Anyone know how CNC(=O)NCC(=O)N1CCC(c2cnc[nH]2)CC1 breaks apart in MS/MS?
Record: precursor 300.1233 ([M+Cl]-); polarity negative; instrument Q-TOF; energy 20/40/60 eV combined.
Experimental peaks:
93.044 = 5 = C5H5N2-, 106.053 = 4 = C6H6N2-, 113.036 = 2 = C4H5N2O2-, 121.077 = 6 = C7H9N2-, 148.089 = 5 = C8H10N3-, 150.103 = 100 = C8H12N3-, 207.127 = 7 = C10H15N4O-, 233.102 = 3 = C11H13N4O2-, 233.107 = 3, 264.146 = 17 = C12H18N5O2-, 300.122 = 11
Ion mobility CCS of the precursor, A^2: 165.0
